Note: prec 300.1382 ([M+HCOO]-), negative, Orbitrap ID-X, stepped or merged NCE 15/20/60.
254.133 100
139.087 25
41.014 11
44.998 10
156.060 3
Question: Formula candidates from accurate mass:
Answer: C11H23ClFNO2 (-0.5 ppm), C12H21N3OS (-2.1 ppm), C14H22ClNO (+3.9 ppm), C13H22NO2P (+4.6 ppm); 6 CHNOPSFCl formulas within 5 ppm
Question: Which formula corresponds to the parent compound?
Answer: C12H21N3OS
Question: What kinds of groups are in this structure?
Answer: alcohol
Question: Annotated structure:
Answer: C1CCC(O)(CNc2nc(C(C)(C)C)ns2)C1
